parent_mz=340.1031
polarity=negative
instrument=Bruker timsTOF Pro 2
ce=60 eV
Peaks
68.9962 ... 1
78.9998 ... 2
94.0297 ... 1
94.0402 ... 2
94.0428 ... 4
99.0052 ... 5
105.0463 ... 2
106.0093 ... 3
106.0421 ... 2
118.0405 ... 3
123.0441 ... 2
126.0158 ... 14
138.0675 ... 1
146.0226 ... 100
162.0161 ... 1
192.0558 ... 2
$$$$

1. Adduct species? [M-H]-
2. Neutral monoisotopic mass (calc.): 341.1100
3. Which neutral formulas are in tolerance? C10H20ClN5O6 (+0.5 ppm), C14H14F3N5O2 (+1.2 ppm), C18H22Cl2FN (-2.8 ppm), C13H18F3NO6 (+5.1 ppm), C13H16FN5O5 (-9.3 ppm); 67 CHNOPSFCl formulas within 10 ppm
4. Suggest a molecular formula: C14H14F3N5O2
5. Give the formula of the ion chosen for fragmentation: C14H13F3N5O2-
6. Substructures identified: amide; methoxy; pyridine; pyrrolidine; trifluoromethyl
7. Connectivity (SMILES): COC1CN(C(=O)c2ccncc2C(F)(F)F)CC1c1c[nH]nn1
8. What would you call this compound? 4-[(3S,4S)-3-methoxy-4-(1H-1,2,3-triazol-4-yl)pyrrolidine-1-carbonyl]-3-(trifluoromethyl)pyridine
